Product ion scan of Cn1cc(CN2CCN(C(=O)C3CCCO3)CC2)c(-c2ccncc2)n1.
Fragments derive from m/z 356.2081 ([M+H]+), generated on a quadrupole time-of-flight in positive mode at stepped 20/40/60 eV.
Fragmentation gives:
(172.087, 100) <C10H10N3+>, (157.064, 12), (356.208, 7) <C19H26N5O2+>, (131.060, 7) <C8H7N2+>, (104.050, 6) <C7H6N+>, (145.076, 5) <C9H9N2+>, (171.080, 5), (143.067, 4), (155.061, 4) <C10H7N2+>, (117.057, 4) <C8H7N+>,
(118.065, 3) <C8H8N+>, (156.068, 3) <C10H8N2+>
Ion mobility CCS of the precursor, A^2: 187.7
